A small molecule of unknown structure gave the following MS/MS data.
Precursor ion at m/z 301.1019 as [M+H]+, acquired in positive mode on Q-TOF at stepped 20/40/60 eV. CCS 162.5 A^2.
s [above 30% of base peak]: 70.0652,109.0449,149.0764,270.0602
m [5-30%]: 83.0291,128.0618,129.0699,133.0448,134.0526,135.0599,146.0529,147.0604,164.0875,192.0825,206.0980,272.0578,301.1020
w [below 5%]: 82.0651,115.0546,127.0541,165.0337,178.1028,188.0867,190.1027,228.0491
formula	C13H17FN2O3S
smiles	CNS(=O)(=O)CC(=O)N1CCCC1c1cccc(F)c1
